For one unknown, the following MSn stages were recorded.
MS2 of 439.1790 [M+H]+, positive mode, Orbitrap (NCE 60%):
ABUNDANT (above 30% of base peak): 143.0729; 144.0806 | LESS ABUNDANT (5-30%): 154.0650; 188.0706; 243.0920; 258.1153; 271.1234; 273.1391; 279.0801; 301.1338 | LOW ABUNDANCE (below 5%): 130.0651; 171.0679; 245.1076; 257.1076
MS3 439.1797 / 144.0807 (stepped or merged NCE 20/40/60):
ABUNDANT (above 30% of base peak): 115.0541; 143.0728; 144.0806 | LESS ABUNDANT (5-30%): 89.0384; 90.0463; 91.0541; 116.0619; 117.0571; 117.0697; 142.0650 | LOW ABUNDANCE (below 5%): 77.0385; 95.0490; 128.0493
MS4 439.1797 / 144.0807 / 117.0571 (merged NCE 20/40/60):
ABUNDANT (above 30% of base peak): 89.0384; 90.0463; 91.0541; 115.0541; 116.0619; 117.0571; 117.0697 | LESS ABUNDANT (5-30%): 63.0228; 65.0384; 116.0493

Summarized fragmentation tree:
C23H27N4O3S+, minus C13H17N3O3S gives C10H10N+, minus C2H3 gives C8H7N+
Formula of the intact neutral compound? C23H26N4O3S. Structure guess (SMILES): CCn1c(C(=O)NCCc2c[nH]c3ccccc23)cc2cc(S(=O)(=O)N(C)C)ccc21. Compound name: 5-(DIMETHYLSULFAMOYL)-1-ETHYL-N-[2-(1H-INDOL-3-YL)ETHYL]-1H-INDOLE-2-CARBOXAMIDE.
